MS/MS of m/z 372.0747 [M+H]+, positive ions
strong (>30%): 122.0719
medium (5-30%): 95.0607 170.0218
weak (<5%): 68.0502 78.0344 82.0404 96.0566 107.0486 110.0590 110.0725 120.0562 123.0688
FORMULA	C14H12F3N5O2S
FRAGMENTS	170.0218 C8H3F3N+; 95.0607 C5H7N2+; 68.0502 C4H6N+
SMILES	N#Cc1ccc(S(=O)(=O)NC2CCCn3ncnc32)cc1C(F)(F)F
INSTRUMENT	Bruker timsTOF Pro 2
COLLISION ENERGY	60 eV
CCS	181.8
